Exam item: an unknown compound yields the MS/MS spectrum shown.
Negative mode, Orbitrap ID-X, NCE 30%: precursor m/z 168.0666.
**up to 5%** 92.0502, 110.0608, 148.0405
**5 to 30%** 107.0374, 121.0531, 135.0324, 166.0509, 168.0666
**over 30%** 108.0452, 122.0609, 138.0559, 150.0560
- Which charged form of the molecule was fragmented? [M-H]-
- Neutral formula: C8H11NO3
- Biosynthetic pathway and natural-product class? Alkaloids > Nicotinic acid alkaloids
- Structural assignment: Cc1ncc(CO)c(CO)c1O
- What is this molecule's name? pyridoxine
